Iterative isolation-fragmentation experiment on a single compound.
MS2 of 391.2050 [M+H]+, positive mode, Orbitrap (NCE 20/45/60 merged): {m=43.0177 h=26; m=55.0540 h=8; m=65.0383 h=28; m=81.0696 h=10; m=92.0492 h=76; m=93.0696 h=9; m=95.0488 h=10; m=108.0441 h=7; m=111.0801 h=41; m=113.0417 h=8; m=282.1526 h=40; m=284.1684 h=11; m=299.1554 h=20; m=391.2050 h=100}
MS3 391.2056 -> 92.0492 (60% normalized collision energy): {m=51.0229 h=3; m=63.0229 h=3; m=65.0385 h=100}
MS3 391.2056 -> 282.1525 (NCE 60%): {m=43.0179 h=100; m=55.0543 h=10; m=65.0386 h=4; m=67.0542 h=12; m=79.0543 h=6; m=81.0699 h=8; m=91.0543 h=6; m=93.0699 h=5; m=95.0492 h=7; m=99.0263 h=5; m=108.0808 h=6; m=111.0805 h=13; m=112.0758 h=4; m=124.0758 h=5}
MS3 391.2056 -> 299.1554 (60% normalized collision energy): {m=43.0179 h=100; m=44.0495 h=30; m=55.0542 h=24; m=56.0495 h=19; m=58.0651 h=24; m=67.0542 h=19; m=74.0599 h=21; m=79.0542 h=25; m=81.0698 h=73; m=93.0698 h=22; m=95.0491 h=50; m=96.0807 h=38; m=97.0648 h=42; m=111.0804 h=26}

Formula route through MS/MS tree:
C21H31N2O3S+ -(C15H25NO3S)-> C6H6N+
C21H31N2O3S+ -(C6H7NO)-> C15H24NO2S+
Formula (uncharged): C21H30N2O3S
Which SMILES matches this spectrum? CC12CC(CN3CCOC4(CCS(=O)(=Nc5ccccc5)CC4)C3)(CO1)C2
